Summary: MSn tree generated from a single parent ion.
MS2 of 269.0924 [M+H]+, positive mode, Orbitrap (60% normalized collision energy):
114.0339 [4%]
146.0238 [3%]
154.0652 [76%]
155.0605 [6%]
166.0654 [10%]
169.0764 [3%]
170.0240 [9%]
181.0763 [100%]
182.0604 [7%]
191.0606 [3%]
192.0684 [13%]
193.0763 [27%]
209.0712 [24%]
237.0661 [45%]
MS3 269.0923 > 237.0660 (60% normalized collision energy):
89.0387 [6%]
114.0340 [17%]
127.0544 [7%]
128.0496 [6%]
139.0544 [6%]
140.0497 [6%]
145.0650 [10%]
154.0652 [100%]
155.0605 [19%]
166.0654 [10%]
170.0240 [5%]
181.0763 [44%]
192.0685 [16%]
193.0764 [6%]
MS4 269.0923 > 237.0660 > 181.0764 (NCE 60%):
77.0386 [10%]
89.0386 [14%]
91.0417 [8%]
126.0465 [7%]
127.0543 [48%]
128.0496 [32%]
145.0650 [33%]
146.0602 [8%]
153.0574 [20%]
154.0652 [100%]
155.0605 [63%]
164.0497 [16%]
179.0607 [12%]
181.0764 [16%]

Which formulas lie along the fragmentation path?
C15H13N2O3+ -(CH4O)-> C14H9N2O2+ -(C2O2)-> C12H9N2+
Formula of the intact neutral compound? C15H12N2O3
Elucidated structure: COC(=O)c1[nH]c(=O)c2ccccc2c1-c1ccc[nH]1
Name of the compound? methyl 1-oxo-4-(1H-pyrrol-2-yl)-2H-isoquinoline-3-carboxylate
